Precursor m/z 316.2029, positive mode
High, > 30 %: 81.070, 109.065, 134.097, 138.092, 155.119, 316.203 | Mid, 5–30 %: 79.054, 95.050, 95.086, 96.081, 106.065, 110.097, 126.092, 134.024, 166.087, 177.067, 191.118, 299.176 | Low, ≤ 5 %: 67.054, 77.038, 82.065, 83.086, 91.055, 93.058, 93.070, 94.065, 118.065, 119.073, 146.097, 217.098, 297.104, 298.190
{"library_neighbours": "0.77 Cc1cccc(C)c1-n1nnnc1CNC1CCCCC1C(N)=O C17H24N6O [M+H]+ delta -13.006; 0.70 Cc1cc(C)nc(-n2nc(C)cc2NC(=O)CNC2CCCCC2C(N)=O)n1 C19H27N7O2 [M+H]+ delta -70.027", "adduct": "[M+H]+", "candidate_formulas": "C18H25N3O2 (+3.0 ppm), C15H29ClF3N (+5.0 ppm), C13H25F4N3O (+7.1 ppm), C11H22FN9O (+7.9 ppm); 19 CHNOPSFCl formulas within 10 ppm", "formula": "C18H25N3O2", "precursor_ion": "C18H26N3O2+", "fragments": "166.087 C9H12NO2+, 155.119 C8H15N2O+, 138.092 C8H12NO+, 134.097 C9H12N+, 110.097 C7H12N+, 109.065 C7H9O+, 81.070 C6H9+, 79.054 C6H7+", "smiles": "CC1Cc2ccccc2N1C(=O)CNC1CCCCC1C(N)=O", "instrument": "Bruker timsTOF Pro 2", "collision_energy": "stepped 20/40/60 eV", "ccs": "181.2"}
